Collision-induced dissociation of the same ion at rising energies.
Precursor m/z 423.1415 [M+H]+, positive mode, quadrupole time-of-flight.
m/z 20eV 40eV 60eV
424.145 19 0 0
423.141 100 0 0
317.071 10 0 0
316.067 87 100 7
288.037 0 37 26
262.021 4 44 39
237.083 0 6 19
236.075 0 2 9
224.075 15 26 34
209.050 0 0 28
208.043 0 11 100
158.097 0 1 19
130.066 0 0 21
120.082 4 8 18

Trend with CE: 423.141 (C20H27N2O4S2+) dominant early, 208.043 (C10H10NO2S+) dominant late.
FRAGMENTS: 316.067 C13H18NO4S2+, 288.037 C11H14NO4S2+, 262.021 C9H12NO4S2+, 237.083 C12H15NO2S+, 224.075 C11H14NO2S+, 208.043 C10H10NO2S+, 158.097 C11H12N+, 130.066 C9H8N+
FORMULA: C20H26N2O4S2
SMILES: c1(S(C)(=O)=O)ccc(N2CCCC2CN(C)c2ccccc2)c(S(C)(=O)=O)c1
